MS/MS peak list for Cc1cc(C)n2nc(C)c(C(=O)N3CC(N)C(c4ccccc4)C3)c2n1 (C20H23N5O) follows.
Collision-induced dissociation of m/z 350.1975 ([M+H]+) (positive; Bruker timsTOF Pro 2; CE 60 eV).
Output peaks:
SMALL PEAKS: [67.030 [C3H3N2+] 80.050 92.050 119.061 120.058 173.058 [C9H7N3O+]]
MID-SIZE PEAKS: [93.045 [C5H5N2+] 107.061 134.072 160.088 [C9H10N3+]]
BIG PEAKS: [133.077 188.083 [C10H10N3O+]]
